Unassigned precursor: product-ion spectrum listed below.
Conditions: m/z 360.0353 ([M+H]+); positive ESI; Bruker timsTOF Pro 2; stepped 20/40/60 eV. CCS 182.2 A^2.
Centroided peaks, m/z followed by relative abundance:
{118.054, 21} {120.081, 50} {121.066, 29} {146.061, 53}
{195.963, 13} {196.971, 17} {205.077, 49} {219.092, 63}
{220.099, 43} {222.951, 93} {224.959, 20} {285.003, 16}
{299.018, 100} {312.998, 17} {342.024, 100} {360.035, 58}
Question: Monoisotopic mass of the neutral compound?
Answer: 359.0269
Question: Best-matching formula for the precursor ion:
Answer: C16H15BrN3O2+
Question: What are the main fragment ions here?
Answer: 342.024 C16H13BrN3O+, 222.951 C8H4BrN2O+, 146.061 C9H8NO+, 121.066 C8H9O+, 120.081 C8H10N+
Question: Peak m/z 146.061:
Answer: C9H8NO+
Question: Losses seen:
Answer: H2O (water) to 342.024
Question: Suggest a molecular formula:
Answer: C16H14BrN3O2
Question: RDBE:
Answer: 11
Question: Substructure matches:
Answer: amide, alcohol, benzene ring, pyridine, aryl bromide
Question: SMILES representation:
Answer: O=C(NCc1cccc(CO)c1)c1c[nH]c2ncc(Br)cc12
Question: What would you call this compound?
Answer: 5-bromo-N-{[3-(hydroxymethyl)phenyl]methyl}-1H-pyrrolo[2,3-b]pyridine-3-carboxamide
